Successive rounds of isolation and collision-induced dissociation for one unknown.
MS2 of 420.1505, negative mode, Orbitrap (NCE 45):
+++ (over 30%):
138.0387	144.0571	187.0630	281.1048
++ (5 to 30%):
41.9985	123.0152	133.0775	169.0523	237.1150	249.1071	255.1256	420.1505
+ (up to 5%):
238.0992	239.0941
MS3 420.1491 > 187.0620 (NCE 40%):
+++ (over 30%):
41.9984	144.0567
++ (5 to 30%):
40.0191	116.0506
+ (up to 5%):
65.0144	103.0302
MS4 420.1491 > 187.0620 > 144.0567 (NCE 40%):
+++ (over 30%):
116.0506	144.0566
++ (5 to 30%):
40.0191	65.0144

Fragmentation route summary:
C22H22N5O2S- -(C13H15NOS)-> C9H7N4O- -(CHNO)-> C8H6N3-
Adduct: [M-H]-
Formula: C22H23N5O2S
Smiles: CSc1cccc(NC(=O)C2CCN(C(=O)c3cc(-c4ccncc4)n[nH]3)CC2)c1
Name: N-[3-(METHYLSULFANYL)PHENYL]-1-[5-(PYRIDIN-4-YL)-1H-PYRAZOLE-3-CARBONYL]PIPERIDINE-4-CARBOXAMIDE
